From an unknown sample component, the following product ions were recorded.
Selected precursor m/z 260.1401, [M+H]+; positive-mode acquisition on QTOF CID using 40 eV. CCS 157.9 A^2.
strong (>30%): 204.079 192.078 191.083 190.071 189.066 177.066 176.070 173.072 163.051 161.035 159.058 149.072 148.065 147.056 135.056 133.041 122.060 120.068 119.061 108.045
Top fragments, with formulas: 192.078 C9H10N3O2+; 177.066 C9H9N2O2+; 163.051 C8H7N2O2+; 161.035 C8H5N2O2+; 148.065 C8H8N2O+; 147.056 C8H7N2O+; 135.056 C7H7N2O+; 120.068 C7H8N2+. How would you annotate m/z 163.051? C8H7N2O2+. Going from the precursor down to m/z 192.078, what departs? C5H8. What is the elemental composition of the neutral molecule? C14H17N3O2. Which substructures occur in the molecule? amide, pyridine. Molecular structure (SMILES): CCN(C(=O)c1cc(C)nc2onc(C)c12)C1CC1.
